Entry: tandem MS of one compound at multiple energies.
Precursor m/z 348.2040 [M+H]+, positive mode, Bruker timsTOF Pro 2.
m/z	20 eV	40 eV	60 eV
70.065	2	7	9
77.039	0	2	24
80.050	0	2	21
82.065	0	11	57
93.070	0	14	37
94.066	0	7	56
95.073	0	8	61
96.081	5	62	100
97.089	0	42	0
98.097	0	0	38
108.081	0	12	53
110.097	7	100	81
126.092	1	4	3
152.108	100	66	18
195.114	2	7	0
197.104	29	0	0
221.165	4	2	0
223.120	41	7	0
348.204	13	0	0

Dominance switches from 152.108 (C9H14NO+) to 96.081 (C6H10N+) across the collision energy range.
1. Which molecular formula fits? C17H25N5O3
2. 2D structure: COC(=O)c1cn(C2CCN(C(C)c3ncc(C(C)(C)C)o3)C2)nn1
